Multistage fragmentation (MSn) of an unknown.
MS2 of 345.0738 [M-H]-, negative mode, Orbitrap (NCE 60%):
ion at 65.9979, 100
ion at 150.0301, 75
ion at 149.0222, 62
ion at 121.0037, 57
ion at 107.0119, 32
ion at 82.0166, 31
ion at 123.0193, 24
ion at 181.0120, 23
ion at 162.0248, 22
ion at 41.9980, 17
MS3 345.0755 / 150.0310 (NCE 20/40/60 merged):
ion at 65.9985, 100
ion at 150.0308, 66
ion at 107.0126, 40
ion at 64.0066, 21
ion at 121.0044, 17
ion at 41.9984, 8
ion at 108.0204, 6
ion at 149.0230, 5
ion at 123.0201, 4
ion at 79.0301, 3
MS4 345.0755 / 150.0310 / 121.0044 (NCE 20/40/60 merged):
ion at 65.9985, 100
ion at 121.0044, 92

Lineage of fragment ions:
C16H14ClN4O3-, minus C10H10ClNO gives C6H4N3O2-, minus CH3N gives C5HN2O2-
Formula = C16H15ClN4O3
Smiles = Cc1noc2ncn(CC(=O)NCCc3ccccc3Cl)c(=O)c12
Name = N-[2-(2-CHLOROPHENYL)ETHYL]-2-{3-METHYL-4-OXO-4H,5H-[1,2]OXAZOLO[5,4-D]PYRIMIDIN-5-YL}ACETAMIDE
